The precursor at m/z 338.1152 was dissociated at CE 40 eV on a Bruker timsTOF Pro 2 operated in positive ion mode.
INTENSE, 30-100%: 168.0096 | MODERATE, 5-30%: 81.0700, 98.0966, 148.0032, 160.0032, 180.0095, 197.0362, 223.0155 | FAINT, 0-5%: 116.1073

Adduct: [M+H]+
Neutral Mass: 337.1072
Precursor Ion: C13H19F3N3O2S+
Fragments: 197.0362 C6H8F3N2S+, 168.0096 C5H5F3NS+, 148.0032 C5H4F2NS+
Formula: C13H18F3N3O2S
Rdbe: 5
Groups: alcohol; urea; thiazole; trifluoromethyl
Name: 1-(2-hydroxycyclohexyl)-3-{2-[4-(trifluoromethyl)-1,3-thiazol-2-yl]ethyl}urea
Smiles: O=C(NCCc1nc(C(F)(F)F)cs1)NC1CCCCC1O
